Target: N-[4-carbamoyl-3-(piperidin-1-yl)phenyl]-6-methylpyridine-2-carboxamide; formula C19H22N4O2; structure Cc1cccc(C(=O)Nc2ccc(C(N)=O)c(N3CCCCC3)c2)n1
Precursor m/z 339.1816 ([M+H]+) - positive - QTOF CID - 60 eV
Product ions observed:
S (over 30%)	92.050 [C6H6N+] / 183.092 [C12H11N2+] / 190.062 [C9H8N3O2+] / 201.103 [C12H13N2O+] / 250.098 [C15H12N3O+] / 294.161 [C18H20N3O+]
M (5 to 30%)	147.056 [C8H7N2O+] / 225.092
Collision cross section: 190.7
